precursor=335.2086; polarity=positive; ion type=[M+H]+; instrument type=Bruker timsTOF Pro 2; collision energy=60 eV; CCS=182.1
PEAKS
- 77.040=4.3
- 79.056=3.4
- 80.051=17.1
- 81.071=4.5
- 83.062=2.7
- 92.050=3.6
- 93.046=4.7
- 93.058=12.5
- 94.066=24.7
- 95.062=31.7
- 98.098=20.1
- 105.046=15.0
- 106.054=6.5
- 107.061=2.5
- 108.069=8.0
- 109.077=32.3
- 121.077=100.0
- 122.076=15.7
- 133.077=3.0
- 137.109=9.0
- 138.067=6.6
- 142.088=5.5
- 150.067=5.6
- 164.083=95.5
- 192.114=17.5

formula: C17H26N4O3
smiles: CC1CC(C(=O)O)CN(C(=O)NCc2c(C3CCC3)cnn2C)C1
name: 1-{[(4-cyclobutyl-1-methyl-1H-pyrazol-5-yl)methyl]carbamoyl}-5-methylpiperidine-3-carboxylic acid
